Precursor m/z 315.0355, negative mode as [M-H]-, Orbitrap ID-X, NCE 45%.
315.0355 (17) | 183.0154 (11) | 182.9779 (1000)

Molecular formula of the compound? C16H13ClN2OS
Q: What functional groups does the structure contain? amide; benzene ring; thiazole; aryl chloride
Q: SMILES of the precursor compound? O=C(CCc1ccccc1)Nc1nc2ccc(Cl)cc2s1
